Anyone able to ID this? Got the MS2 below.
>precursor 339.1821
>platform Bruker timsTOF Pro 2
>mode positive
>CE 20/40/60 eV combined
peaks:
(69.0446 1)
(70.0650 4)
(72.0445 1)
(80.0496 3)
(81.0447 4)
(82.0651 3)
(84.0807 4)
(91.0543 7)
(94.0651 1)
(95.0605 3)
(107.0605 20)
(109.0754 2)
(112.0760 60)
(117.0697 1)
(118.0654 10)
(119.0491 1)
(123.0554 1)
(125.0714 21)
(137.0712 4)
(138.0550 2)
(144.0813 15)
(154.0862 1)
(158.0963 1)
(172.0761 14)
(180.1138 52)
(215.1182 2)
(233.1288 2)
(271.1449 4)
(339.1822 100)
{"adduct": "[M+H]+", "formula": "C19H22N4O2", "smiles": "Cc1ccc(-c2cc(CN3CCOC(Cn4cccn4)C3)on2)cc1"}
